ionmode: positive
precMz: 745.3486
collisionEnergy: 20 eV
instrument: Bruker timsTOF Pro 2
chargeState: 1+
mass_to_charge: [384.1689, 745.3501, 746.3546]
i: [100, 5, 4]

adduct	[2M+Na]+
formula	C22H23N3O2
precursor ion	C44H46N6NaO4+
